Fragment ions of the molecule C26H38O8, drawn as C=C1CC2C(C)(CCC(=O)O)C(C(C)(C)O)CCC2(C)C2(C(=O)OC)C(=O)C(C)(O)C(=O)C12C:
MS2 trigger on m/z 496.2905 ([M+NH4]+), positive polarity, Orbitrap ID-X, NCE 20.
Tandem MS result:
233.153 (8) = C15H21O2+
235.169 (12) = C15H23O2+
365.211 (26) = C24H29O3+
375.196 (12)
383.222 (21) = C24H31O4+
393.207 (100) = C25H29O4+
407.222 (16) = C26H31O4+
411.217 (61) = C25H31O5+
425.232 (39) = C26H33O5+
429.227 (10) = C25H33O6+
443.243 (60) = C26H35O6+
447.239 (9) = C25H35O7+
